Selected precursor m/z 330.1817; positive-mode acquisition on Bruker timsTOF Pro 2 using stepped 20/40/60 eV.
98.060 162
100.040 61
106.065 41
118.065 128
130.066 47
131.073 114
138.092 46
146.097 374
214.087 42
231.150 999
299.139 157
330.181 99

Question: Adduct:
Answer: [M+H]+
Question: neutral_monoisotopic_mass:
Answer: 329.1739
Question: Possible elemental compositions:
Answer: C18H23N3O3 (+1.5 ppm), C14H27F3NO2P (+3.9 ppm), C11H28N3O6P (+8.7 ppm), C15H27N3O3S (-8.8 ppm); 35 CHNOPSFCl formulas within 10 ppm
Question: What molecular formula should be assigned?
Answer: C18H23N3O3
Question: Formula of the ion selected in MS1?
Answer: C18H24N3O3+
Question: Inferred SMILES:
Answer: CNC(=O)CC(=O)N1CC(CCN2CCCC2=O)c2ccccc21
Question: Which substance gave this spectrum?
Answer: N-methyl-3-oxo-3-{3-[2-(2-oxopyrrolidin-1-yl)ethyl]-2,3-dihydro-1H-indol-1-yl}propanamide
